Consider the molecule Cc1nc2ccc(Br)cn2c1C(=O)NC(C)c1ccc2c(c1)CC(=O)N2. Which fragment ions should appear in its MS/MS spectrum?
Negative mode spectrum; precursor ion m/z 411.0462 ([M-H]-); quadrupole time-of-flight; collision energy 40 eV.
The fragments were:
mz,intensity,formula
78.918,16,Br-
120.045,4,C7H6NO-
158.061,72,C10H8NO-
208.972,100,C8H6BrN2-
411.047,2,C19H16BrN4O2-
